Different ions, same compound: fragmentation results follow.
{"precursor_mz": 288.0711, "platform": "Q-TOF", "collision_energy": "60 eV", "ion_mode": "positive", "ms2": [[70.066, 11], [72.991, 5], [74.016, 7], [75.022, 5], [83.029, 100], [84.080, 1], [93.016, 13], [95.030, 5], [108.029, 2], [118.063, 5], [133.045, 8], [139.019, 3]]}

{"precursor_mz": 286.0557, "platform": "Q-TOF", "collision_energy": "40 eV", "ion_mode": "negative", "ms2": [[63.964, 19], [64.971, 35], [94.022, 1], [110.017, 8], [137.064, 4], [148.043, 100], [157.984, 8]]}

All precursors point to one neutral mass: 287.0638 from 288.0711 as [M+H]+, 287.0630 from 286.0557 as [M-H]-.
formula	C12H14FNO4S
fragments	from the [M-H]- precursor, 157.984 C6H3FO2S-; 148.043 C5H10NO2S-; 110.017 C6H3FO-; 64.971 HO2S-; 63.964 O2S-
smiles	C=CCN(CC)S(=O)(=O)c1cc(F)cc(C(=O)O)c1
